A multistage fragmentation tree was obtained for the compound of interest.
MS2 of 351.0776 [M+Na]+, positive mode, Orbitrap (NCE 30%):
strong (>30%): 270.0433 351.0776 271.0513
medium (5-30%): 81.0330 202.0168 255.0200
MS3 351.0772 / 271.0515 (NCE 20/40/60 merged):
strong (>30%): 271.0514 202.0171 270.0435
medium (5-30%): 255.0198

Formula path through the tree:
C17H16N2NaO3S+, minus C5H4O gives C12H12N2NaO2S+
Formula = C17H16N2O3S
Smiles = c1coc(CN(C(=O)C2CC2)c2nc3c(OC)cccc3s2)c1
